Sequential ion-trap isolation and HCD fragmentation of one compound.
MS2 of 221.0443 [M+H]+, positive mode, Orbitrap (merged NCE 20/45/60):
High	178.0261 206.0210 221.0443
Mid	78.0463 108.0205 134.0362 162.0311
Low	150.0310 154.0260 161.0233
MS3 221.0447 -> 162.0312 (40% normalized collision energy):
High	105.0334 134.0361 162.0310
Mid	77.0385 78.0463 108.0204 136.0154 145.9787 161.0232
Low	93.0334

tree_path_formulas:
C11H9O5+ -(C2H3O2)-> C9H6O3+
formula: C11H8O5
smiles: COc1cccc2oc(C(=O)O)cc(=O)c12
name: 5-METHOXY-4-OXO-4H-CHROMENE-2-CARBOXYLIC ACID
